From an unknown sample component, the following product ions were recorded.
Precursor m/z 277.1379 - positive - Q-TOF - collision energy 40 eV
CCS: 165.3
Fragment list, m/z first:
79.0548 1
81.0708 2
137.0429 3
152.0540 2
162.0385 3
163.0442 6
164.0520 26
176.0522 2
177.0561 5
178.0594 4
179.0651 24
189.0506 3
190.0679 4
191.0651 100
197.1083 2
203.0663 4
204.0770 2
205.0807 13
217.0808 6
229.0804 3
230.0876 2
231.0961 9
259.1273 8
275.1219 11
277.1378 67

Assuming [M+H]+, what neutral mass results? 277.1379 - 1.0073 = 276.1306 Da.
Formula: C15H20N2OS, +3.6 ppm, RDBE 7 (one of 21 candidates at 10 ppm).
Fragment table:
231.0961 C13H15N2S+, loss of C2H6O
205.0807 C11H13N2S+, loss of C4H8O
191.0651 C10H11N2S+, loss of C5H10O
179.0651 C9H11N2S+, loss of C6H10O
164.0520 C9H10NS+, loss of C6H11NO
Which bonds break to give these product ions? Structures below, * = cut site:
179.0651 *N(*)c1nc2c(C)c(C)ccc2s1
164.0520 *c1nc2c(C)c(C)ccc2s1
Structure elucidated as Cc1ccc2sc(N3CCC(CO)CC3)nc2c1C; its formula is C15H20N2OS.
